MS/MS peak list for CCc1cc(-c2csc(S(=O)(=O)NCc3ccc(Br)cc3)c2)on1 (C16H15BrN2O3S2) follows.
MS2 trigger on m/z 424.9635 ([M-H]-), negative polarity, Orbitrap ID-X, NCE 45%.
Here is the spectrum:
63.9617	19	O2S-
64.9695	100	HO2S-
78.9180	8	Br-
120.9981	6	C6H3NS-
122.9900	6
136.9929	3
148.9928	9	C7H3NOS-
150.0006	3	C7H4NOS-
163.0085	3	C8H5NOS-
176.0161	3	C9H6NOS-
177.0239	10	C9H7NOS-
178.0317	26	C9H8NOS-
192.0347	2
